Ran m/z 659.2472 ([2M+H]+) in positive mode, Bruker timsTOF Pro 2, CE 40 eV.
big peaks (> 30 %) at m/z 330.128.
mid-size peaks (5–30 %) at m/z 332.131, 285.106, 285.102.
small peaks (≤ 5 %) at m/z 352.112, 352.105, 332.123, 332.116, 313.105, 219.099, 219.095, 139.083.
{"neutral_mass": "329.1198", "fragments": "285.106 C16H17N2OS+, 219.095 C12H15N2S+", "formula": "C17H19N3O2S", "groups": "amide; lactam; benzene ring; thiazole", "smiles": "Cc1ccc(Cc2sc(NC(=O)C3CCC(=O)N3)nc2C)cc1", "name": "(2R)-N-{4-methyl-5-[(4-methylphenyl)methyl]-1,3-thiazol-2-yl}-5-oxopyrrolidine-2-carboxamide"}
